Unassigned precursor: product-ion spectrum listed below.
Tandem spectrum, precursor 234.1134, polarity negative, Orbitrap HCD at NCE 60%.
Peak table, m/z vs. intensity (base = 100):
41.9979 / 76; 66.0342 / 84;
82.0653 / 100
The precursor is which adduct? [M-H]-
What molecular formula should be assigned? C13H17NO3
Give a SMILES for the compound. CC(C)CC(NC(=O)c1ccccc1)C(=O)O
Compound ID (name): Benzoyl-dl-leucine
